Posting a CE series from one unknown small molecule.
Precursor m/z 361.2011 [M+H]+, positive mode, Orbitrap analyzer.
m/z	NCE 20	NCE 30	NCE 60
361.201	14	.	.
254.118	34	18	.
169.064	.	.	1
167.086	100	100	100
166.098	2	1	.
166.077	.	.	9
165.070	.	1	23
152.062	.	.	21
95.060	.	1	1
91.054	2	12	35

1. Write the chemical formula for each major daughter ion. 167.086 C13H11+; 165.070 C13H9+; 91.054 C7H7+
2. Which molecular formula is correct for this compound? C22H24N4O
3. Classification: Benzenoids > Benzene and substituted derivatives > Diphenylmethanes
4. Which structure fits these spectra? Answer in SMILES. O=C(NCCc1cnc[nH]1)C1CN(C(c2ccccc2)c2ccccc2)C1
